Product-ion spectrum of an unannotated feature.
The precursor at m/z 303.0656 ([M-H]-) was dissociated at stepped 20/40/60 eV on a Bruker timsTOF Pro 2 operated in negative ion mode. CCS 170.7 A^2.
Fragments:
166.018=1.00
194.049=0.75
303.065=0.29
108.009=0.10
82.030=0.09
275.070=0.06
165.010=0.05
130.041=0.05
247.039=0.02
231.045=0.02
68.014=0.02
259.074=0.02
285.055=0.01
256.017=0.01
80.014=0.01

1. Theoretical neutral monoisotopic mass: 304.0727
2. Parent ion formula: C14H12ClN4O2-
3. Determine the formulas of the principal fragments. 194.049 C9H9ClN3-, 166.018 C7H5ClN3-, 108.009 C5H2NO2-
4. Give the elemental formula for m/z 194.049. C9H9ClN3-
5. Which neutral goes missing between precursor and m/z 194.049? C5H3NO2
6. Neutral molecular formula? C14H13ClN4O2
7. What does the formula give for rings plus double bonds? 10
8. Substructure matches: amide, benzene ring, imidazole, aryl chloride
9. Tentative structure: CCn1c(NC(=O)Cc2ccon2)nc2cc(Cl)ccc21
